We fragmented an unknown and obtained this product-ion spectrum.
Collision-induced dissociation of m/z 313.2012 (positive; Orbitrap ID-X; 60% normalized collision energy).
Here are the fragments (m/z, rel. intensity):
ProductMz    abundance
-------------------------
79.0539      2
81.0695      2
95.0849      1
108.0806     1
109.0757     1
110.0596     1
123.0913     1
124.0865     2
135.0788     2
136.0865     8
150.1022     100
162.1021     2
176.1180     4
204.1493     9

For [M+H]+ the neutral molecule weighs 313.2012 - 1.0073 = 312.1939.
We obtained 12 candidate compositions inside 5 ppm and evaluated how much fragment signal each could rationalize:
C11H21FN10 +1.5 ppm, 93%
C8H22F2N10O -2.2 ppm, 5%
C18H24N4O -3.5 ppm, 100%
C11H29N4O4P +4.1 ppm, 8%
Only C18H24N4O explains m/z 110.0596, assigning it to C6H8NO+; C11H21FN10 does not.
Fragment-based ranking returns C18H24N4O; error = -3.5 ppm, RDBE = 9.
What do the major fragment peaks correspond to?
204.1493 C12H18N3+, loss of C6H7NO
176.1180 C10H14N3+, loss of C8H11NO
150.1022 C8H12N3+, loss of C10H13NO
136.0865 C7H10N3+, loss of C11H15NO
Cleaved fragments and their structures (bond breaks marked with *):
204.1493 *CC1CCCN(c2ncc(CC)cn2)C1
The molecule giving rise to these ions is CCc1cnc(N2CCCC(COc3ccnc(C)c3)C2)nc1 (C18H24N4O).
